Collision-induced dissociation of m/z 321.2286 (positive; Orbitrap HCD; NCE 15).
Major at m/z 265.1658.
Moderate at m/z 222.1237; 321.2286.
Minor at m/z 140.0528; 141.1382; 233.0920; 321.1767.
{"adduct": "[M+H]+", "formula": "C17H28N4O2", "groups": "amide; lactam; pyrazole", "smiles": "CN1CC(C(=O)Nc2cc(C(C)(C)C)nn2C(C)(C)C)CC1=O"}
